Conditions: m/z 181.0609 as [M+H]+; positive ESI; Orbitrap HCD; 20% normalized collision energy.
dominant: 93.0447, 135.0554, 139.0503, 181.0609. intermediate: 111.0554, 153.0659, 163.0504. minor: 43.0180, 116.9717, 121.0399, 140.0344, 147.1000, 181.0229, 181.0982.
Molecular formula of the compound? C8H8N2O3
Which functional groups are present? carboxylic acid, amide, pyridine
Give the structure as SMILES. c1ccc(NC(C)=O)nc1C(=O)O
Which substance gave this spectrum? 6-Acetamidopicolinic acid
